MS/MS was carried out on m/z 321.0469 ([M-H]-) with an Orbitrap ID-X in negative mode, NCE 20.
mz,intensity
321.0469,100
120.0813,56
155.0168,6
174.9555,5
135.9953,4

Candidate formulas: C15H15ClN2O2S (-0.3 ppm), C7H17Cl2FN6OS (-1.2 ppm), C11H13F3N4S2 (+2.5 ppm), C11H13F2N2O5P (+3.6 ppm); 47 CHNOPSFCl formulas within 5 ppm
Give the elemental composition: C15H15ClN2O2S
Fragment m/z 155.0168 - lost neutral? C8H7ClN2
Rings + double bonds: 9
Which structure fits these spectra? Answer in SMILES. CN=C(NS(=O)(=O)c1ccc(C)cc1)c1ccc(Cl)cc1
